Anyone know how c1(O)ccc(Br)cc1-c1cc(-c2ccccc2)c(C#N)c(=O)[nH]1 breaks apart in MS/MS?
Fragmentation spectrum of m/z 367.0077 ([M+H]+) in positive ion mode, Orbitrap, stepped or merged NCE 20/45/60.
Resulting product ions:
367.008|69 "C18H12BrN2O2+",288.090|100 "C18H12N2O2+",287.082|60 "C18H11N2O2+",260.095|19 "C17H12N2O+"
259.087|16 "C17H11N2O+",222.092|18,211.051|20 "C12H7N2O2+",133.052|60
